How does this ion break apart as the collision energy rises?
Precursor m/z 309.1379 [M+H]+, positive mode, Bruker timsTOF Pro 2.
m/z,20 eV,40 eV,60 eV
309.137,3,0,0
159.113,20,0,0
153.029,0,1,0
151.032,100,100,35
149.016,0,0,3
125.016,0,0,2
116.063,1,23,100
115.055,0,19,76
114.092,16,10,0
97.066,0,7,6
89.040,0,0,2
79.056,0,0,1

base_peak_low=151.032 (C9H8Cl+); base_peak_high=116.063 (C9H8+)
Q: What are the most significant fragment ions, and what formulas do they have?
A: 159.113 C7H15N2O2+, 151.032 C9H8Cl+, 116.063 C9H8+, 115.055 C9H7+, 114.092 C6H12NO+
Q: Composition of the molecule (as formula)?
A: C16H21ClN2O2
Q: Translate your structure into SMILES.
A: NC(C(=O)NC1CCc2cc(Cl)ccc21)C1CCOCC1
